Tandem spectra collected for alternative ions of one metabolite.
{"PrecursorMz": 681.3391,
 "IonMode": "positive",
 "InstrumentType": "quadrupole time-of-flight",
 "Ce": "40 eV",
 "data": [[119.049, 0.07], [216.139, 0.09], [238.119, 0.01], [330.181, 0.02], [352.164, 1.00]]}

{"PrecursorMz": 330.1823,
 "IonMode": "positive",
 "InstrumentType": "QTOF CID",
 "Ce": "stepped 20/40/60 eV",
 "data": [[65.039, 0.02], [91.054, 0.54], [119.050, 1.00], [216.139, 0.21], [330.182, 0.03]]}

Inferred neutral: 329.1749 from 681.3391 as [2M+Na]+; 329.1750 from 330.1823 as [M+H]+
Q: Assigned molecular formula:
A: C18H23N3O3
Q: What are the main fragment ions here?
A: from the [2M+Na]+ precursor, 352.164 C18H23N3NaO3+; 216.139 C14H18NO+; 119.049 C8H7O+
Q: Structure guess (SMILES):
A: COCc1nc(C2CCCCCN2C(=O)c2cccc(C)c2)no1
